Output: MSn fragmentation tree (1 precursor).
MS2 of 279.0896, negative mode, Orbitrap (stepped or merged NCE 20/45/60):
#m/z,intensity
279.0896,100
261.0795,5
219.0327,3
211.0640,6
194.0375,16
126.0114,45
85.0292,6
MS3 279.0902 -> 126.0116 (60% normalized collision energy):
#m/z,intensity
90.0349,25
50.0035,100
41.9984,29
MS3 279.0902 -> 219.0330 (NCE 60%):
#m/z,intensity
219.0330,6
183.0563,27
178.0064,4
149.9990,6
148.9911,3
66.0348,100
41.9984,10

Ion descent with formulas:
C14H16ClN2O2- -(C8H11NO2)-> C6H5ClN-
C14H16ClN2O2- -(C3H8O)-> C11H8ClN2O-
ADDUCT	[M-H]-
FORMULA	C14H17ClN2O2
SMILES	CC(C)NC(=O)c1ccc(Cl)cc1NC(=O)C1CC1
